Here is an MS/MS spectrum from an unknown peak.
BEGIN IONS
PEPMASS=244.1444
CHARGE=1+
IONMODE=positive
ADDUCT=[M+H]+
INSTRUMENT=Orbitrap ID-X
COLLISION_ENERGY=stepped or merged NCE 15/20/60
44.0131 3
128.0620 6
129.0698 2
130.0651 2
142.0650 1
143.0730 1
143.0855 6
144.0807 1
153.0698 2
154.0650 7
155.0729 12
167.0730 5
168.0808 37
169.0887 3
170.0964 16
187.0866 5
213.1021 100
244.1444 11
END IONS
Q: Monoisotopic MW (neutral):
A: 243.1372
Q: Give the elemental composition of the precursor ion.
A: C14H18N3O+
Q: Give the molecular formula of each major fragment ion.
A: 213.1021 C13H13N2O+, 170.0964 C12H12N+, 168.0808 C12H10N+, 155.0729 C11H9N+, 154.0650 C11H8N+
Q: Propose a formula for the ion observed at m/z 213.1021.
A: C13H13N2O+
Q: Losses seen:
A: CH5N (methylamine) to 213.1021
Q: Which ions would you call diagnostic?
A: 130.0651 = indolylmethyl (quinolinium)
Q: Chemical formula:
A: C14H17N3O
Q: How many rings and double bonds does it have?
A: 8
Q: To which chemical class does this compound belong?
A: Organoheterocyclic compounds > Indoles and derivatives > Carbazoles
Q: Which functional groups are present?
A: amide; secondary amine; benzene ring; indole
Q: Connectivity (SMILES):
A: CNC1CCc2[nH]c3ccc(C(N)=O)cc3c2C1
Q: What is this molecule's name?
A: Frovatriptan
